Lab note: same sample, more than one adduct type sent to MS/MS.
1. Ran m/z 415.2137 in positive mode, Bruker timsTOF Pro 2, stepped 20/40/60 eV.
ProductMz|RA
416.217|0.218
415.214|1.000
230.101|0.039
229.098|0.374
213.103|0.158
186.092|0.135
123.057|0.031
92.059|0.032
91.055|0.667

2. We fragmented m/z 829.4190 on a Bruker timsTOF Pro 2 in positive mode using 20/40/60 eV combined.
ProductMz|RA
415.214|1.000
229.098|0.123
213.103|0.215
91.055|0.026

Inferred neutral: 414.2064 from 415.2137 as [M+H]+; 414.2059 from 829.4190 as [2M+H]+
1. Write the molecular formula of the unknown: C25H26N4O2
2. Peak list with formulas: from the [2M+H]+ precursor, 415.214 C25H27N4O2+, 229.098 C13H13N2O2+, 213.103 C13H13N2O+
3. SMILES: Cc1nn(Cc2ccccc2)c(C)c1C(=O)N1CCC(c2nc3ccccc3o2)CC1
4. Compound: 2-[1-(1-benzyl-3,5-dimethyl-1H-pyrazole-4-carbonyl)piperidin-4-yl]-1,3-benzoxazole
